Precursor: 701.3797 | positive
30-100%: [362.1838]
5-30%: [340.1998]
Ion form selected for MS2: [2M+Na]+. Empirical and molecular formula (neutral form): C20H25N3O2. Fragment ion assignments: 362.1838 C20H25N3NaO2+. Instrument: Bruker timsTOF Pro 2. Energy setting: 20 eV. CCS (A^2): 262.9.
